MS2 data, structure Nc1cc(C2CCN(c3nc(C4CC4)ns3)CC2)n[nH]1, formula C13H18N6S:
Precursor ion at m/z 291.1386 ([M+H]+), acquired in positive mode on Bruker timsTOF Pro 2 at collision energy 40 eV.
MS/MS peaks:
96.056 30
100.022 29
110.072 84
122.072 30
127.033 62
136.087 60
147.079 20
148.087 48
150.103 74
154.044 28
164.106 81
190.109 25
192.125 100
197.086 26
224.097 21
291.140 44
